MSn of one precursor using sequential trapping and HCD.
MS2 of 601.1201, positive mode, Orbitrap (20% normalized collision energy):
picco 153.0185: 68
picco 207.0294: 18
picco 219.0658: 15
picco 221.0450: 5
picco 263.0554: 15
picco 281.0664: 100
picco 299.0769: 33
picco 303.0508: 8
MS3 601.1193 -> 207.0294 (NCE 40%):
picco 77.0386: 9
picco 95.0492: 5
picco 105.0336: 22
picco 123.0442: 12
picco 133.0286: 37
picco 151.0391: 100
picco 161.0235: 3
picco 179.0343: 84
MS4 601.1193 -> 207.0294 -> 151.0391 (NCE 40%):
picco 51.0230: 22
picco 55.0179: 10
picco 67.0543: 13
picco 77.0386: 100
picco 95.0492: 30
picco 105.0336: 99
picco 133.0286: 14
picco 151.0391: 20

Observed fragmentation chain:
C28H25O15+ -(C18H18O10)-> C10H7O5+ -(C2O2)-> C8H7O3+
Which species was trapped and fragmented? [M+H]+
Best-fit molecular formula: C28H24O15
Chemotaxonomic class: Flavonoid glycosides
Canonical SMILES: CC1OC(Oc2c(-c3ccc(O)c(O)c3)oc3cc(O)cc(O)c3c2=O)C(OC(=O)c2cc(O)c(O)c(O)c2)C(O)C1O
Proposed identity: 2''-O-Galloylquercitrin
Organism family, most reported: Polygonaceae
